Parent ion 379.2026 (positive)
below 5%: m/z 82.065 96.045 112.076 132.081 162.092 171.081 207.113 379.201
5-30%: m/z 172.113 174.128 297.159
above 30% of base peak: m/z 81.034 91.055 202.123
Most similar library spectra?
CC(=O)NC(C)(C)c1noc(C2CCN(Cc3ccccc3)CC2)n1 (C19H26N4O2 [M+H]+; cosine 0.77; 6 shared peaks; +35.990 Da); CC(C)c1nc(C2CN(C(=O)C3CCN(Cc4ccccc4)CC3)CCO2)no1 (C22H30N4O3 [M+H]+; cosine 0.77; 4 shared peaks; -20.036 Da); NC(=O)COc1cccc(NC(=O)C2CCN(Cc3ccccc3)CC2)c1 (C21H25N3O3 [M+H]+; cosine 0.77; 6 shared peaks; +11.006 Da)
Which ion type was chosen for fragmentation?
[M+H]+
Possible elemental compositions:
C23H26N2O3 (+2.6 ppm), C16H31FN4OS2 (+7.9 ppm), C28H26O (-8.0 ppm); 59 CHNOPSFCl formulas within 10 ppm
Which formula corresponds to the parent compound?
C23H26N2O3
What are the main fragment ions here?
202.123 C13H16NO+; 91.055 C7H7+; 81.034 C5H5O+
Annotated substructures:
amide; tertiary amine; benzene ring; piperidine; furan
Common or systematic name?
1-benzyl-N,N-bis[(furan-2-yl)methyl]piperidine-4-carboxamide
Top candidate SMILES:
O=C(C1CCN(Cc2ccccc2)CC1)N(Cc1ccco1)Cc1ccco1
Instrument:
Bruker timsTOF Pro 2
Collision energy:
40 eV
Collision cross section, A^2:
190.1
